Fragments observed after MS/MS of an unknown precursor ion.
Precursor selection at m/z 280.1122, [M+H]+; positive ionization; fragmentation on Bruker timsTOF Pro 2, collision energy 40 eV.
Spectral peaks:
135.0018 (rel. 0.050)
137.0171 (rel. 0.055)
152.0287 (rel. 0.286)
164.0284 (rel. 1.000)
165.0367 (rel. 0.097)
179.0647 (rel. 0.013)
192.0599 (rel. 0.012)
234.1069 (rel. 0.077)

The [M+H]+ assignment implies a neutral mass of 280.1122 - 1.0073 = 279.1049 Da.
How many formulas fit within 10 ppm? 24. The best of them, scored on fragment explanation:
C13H17N3O2S +2.8 ppm, 100%
C12H19ClFNO3 +4.2 ppm, 94%
C10H15F2N3O4 +6.7 ppm, 100%
C15H18ClNO2 +8.3 ppm, 94%
C13H17N3O2S or C10H15F2N3O4? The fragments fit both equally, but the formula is C13H17N3O2S (+2.8 ppm, RDBE 7).
Which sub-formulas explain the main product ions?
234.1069 C12H16N3S+, loss of formic acid (or H2O + CO) (CH2O2)
164.0284 C7H6N3S+, loss of C6H12O2
152.0287 C6H6N3S+, loss of C7H12O2
137.0171 C6H5N2S+, loss of C7H13NO2
135.0018 C6H3N2S+, loss of C7H15NO2
Portions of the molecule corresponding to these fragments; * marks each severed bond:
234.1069 *C(CC)(CC)CNc1ncnc2ccsc12
164.0284 *CNc1ncnc2ccsc12
152.0287 *Nc1ncnc2ccsc12
137.0171 *c1ncnc2ccsc12
These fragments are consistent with 2-ethyl-2-[({thieno[3,2-d]pyrimidin-4-yl}amino)methyl]butanoic acid, C13H17N3O2S (CCC(CC)(CNc1ncnc2ccsc12)C(=O)O).
